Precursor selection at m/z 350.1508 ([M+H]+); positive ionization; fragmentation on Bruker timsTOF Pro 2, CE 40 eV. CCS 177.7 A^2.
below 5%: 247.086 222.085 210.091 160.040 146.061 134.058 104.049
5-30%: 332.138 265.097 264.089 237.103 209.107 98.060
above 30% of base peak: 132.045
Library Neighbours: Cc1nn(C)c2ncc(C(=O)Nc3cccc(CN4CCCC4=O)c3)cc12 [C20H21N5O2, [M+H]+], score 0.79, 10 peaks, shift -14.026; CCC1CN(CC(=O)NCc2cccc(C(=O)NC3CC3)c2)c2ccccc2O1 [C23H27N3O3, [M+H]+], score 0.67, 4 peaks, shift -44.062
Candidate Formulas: C9H22ClF2N7O3 (-1.6 ppm), C17H26ClF2NS (-2.1 ppm), C20H19N3O3 (+2.5 ppm), C11H24N7O2PS (-4.2 ppm); 65 CHNOPSFCl formulas within 10 ppm
Formula: C20H19N3O3
Precursor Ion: C20H20N3O3+
Rdbe: 13
Groups: amide; lactam; benzene ring; pyridine; furan
Smiles: Cc1ccc2oc(C(=O)Nc3cccc(CN4CCCC4=O)c3)cc2n1
